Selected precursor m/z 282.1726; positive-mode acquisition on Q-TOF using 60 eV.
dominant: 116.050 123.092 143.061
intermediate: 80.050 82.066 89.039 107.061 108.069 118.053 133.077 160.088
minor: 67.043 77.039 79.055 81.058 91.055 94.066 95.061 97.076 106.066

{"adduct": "[M+H]+", "formula": "C16H19N5", "smiles": "Cn1cc(C(C)Nc2ncnc3ccc(C)cc23)c(C)n1"}
